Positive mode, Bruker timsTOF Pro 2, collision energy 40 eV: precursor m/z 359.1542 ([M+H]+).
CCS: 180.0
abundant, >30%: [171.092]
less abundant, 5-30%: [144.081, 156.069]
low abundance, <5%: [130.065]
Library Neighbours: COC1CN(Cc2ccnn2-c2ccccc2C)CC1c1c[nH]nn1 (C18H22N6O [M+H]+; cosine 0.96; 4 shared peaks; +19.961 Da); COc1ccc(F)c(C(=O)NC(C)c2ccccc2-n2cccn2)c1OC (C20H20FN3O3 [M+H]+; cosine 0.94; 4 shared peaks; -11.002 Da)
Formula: C18H22N4O2S
Precursor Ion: C18H23N4O2S+
Groups: nitrile, sulfonamide, benzene ring, pyrazole
Smiles: C(#N)C1(CS(=O)(=O)NC(C)c2cccc(-n3cccn3)c2)CCCC1
